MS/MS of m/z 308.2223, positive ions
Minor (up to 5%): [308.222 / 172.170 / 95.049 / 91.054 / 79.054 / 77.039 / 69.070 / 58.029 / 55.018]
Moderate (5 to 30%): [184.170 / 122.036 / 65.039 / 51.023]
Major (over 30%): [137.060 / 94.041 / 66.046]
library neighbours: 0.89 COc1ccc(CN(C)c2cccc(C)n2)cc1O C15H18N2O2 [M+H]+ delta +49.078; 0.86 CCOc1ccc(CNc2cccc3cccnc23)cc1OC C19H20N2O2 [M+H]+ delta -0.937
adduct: [M+H]+
formula: C18H29NO3
fragments: 184.170 C11H22NO+; 137.060 C8H9O2+; 122.036 C7H6O2+; 94.041 C6H6O+; 66.046 C5H6+; 65.039 C5H5+; 58.029 C2H4NO+; 51.023 C4H3+
np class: Alkaloids / Pseudoalkaloids
name: Dihydrocapsaicin
smiles: COc1cc(CNC(=O)CCCCCCC(C)C)ccc1O
main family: Solanaceae
instrument: Orbitrap ID-X, MSn scans merged into one pseudo-MS2
collision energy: stepped or merged NCE 15/20/40/60
